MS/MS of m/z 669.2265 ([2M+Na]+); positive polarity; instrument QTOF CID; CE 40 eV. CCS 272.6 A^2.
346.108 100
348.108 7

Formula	C16H21NO4S
Rdbe	7
